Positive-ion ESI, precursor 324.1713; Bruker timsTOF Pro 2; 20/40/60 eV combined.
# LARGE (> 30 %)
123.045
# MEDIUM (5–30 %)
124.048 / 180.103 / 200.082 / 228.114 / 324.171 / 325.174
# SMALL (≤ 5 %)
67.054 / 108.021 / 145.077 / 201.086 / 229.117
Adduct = [M+H]+
Neutral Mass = 323.1634
Precursor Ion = C19H22N3O2+
Fragments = 228.114 C13H14N3O+, 200.082 C11H10N3O+, 180.103 C10H14NO2+, 123.045 C7H7O2+
Formula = C19H21N3O2
Rdbe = 11
Groups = amide; aniline nitrogen; nitrile; benzene ring; furan
Name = 2-[4-(5-ethylfuran-2-carbonyl)-1,4-diazepan-1-yl]benzonitrile
Smiles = CCc1ccc(C(=O)N2CCCN(c3ccccc3C#N)CC2)o1
